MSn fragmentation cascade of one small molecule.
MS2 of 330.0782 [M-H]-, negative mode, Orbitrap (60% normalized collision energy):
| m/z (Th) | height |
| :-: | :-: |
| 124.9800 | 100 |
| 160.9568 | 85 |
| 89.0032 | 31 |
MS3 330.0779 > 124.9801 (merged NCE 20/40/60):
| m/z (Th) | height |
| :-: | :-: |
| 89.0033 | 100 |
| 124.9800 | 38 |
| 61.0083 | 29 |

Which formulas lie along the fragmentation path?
C14H18Cl2N3O2- -(C8H16ClN3O)-> C6H2ClO-
Question: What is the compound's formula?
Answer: C14H19Cl2N3O2
Question: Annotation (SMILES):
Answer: CN1CCN(C)C(CNC(=O)c2c(O)cc(Cl)cc2Cl)C1
